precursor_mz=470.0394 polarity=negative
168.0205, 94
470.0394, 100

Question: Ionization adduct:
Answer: [M+Cl]-
Question: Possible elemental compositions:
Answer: C12H23FN3O7PS2 (+0.2 ppm), C15H14FN9O2S2 (+0.9 ppm), C21H19ClFNO4S (-1.7 ppm); 145 CHNOPSFCl formulas within 5 ppm
Question: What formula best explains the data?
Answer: C21H19ClFNO4S
Question: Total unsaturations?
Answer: 12
Question: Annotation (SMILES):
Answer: Cc1cc(S(=O)(=O)C(CNC(=O)Cc2ccc(Cl)cc2)c2ccco2)ccc1F
Question: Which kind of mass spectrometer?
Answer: Orbitrap ID-X
Question: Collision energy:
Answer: NCE 15%
